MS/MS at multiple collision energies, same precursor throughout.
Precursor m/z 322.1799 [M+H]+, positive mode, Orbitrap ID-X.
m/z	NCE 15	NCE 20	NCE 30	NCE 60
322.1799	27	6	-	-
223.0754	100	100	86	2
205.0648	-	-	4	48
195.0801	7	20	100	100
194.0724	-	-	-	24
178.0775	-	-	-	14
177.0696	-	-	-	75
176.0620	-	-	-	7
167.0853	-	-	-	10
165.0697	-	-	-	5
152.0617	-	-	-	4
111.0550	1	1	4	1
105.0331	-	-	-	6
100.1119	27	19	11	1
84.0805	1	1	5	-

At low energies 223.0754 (C15H11O2+) dominates the spectrum; 195.0801 (C14H11O+) does so at high energies.
- Which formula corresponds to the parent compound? C21H23NO2
- Tentative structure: c12ccccc1C(=O)N(C1CCCCC1)C2(O)Cc1ccccc1
